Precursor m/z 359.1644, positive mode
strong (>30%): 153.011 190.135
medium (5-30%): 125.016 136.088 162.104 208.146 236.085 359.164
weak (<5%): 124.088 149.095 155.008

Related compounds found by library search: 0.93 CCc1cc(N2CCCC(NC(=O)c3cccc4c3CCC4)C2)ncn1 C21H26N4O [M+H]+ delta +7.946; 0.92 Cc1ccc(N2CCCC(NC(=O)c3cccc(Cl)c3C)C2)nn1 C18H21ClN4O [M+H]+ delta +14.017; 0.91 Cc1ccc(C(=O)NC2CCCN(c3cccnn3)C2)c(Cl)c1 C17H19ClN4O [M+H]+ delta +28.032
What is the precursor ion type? [M+H]+
Elemental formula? C19H23ClN4O
Hydrogen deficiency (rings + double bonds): 10
Putative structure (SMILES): CCc1cc(N2CCCC(NC(=O)c3ccc(Cl)cc3C)C2)ncn1
Substance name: 4-chloro-N-[1-(6-ethylpyrimidin-4-yl)piperidin-3-yl]-2-methylbenzamide
Instrument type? Bruker timsTOF Pro 2
Collision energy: 40 eV
